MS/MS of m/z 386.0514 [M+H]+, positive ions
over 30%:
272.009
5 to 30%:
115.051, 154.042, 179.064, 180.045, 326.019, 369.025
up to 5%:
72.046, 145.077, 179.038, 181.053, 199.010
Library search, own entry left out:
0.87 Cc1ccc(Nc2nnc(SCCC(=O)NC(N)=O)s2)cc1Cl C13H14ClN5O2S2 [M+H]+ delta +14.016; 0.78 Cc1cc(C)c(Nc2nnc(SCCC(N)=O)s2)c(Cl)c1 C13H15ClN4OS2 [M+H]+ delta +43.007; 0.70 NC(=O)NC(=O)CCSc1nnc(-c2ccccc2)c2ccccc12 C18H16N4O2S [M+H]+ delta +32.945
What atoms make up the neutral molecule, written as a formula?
C14H16ClN5O2S2
Product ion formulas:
369.025 C14H14ClN4O2S2+, 326.019 C13H13ClN3OS2+, 272.009 C10H11ClN3S2+
Which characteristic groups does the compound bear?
amide; imide; aniline nitrogen; urea; thioether; benzene ring; aryl chloride
What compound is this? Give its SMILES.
Cc1cc(C)c(Nc2nnc(SCCC(=O)NC(N)=O)s2)c(Cl)c1
Instrument:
Bruker timsTOF Pro 2
CE:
20/40/60 eV combined
Collision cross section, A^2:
187.0
